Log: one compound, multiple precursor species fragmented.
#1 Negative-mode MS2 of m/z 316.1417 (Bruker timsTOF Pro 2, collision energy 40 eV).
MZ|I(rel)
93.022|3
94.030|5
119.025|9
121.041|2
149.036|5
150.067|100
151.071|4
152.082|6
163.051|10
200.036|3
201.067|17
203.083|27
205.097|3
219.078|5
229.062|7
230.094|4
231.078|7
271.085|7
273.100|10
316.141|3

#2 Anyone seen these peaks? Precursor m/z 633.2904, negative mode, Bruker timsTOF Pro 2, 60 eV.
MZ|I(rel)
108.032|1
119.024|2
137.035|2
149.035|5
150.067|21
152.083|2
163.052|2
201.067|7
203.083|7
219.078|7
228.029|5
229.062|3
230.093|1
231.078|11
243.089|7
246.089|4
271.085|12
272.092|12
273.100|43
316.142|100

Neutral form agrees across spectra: 317.1490 from 316.1417 as [M-H]-; 317.1488 from 633.2904 as [2M-H]-.
- MolecularFormula: C15H19N5O3
- MS2 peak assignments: from the [M-H]- precursor, 273.100 C13H13N4O3-, 203.083 C11H11N2O2-, 163.051 C8H7N2O2-, 150.067 C7H8N3O-, 119.025 C6H3N2O-
- Structure, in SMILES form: CN(C)c1noc(C2CCCN(C(=O)c3cncc(O)c3)C2)n1
